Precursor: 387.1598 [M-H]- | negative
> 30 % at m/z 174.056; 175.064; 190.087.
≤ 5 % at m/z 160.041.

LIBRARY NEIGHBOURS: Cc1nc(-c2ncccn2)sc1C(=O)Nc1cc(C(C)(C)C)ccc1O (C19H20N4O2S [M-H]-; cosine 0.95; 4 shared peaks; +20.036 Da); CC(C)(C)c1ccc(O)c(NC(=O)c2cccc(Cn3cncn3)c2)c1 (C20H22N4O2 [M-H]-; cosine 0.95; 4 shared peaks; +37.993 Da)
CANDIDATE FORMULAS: C13H25ClN10S (-0.5 ppm), C20H25ClN4O2 (+1.2 ppm), C17H29Cl2F3N2 (+2.8 ppm), C20H30F2OS2 (-9.1 ppm), C22H28O4S (-9.7 ppm); 107 CHNOPSFCl formulas within 10 ppm
FORMULA: C20H25ClN4O2
FRAGMENTS: 190.087 C11H12NO2-, 174.056 C10H8NO2-
SMILES: CC(C)(C)c1ccc(O)c(NC(=O)c2nc(N3CCCCC3)ncc2Cl)c1
NAME: N-(5-tert-butyl-2-hydroxyphenyl)-5-chloro-2-(piperidin-1-yl)pyrimidine-4-carboxamide
INSTRUMENT: Bruker timsTOF Pro 2
COLLISION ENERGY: 60 eV
CCS: 206.2
